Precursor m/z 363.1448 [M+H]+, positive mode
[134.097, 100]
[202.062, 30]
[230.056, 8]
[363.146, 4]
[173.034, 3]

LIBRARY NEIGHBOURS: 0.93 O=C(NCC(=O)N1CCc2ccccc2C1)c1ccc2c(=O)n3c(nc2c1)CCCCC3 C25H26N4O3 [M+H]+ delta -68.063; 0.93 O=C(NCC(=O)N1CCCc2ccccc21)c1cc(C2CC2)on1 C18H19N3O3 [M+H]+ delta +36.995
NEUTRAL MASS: 362.1379
CANDIDATE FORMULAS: C20H18N4O3 (-1.0 ppm), C13H24ClN6O2P (-3.2 ppm), C14H24Cl2N6O (-3.7 ppm), C11H26N2O9S (+4.5 ppm); 97 CHNOPSFCl formulas within 10 ppm
FORMULA: C20H18N4O3
FRAGMENTS: 230.056 C11H8N3O3+; 202.062 C10H8N3O2+; 134.097 C9H12N+
SMILES: C(=O)(CNC(=O)c1n[nH]c(=O)c2ccccc12)N1CCc2ccccc2C1
INSTRUMENT: Bruker timsTOF Pro 2
COLLISION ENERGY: 20 eV
CCS: 191.6
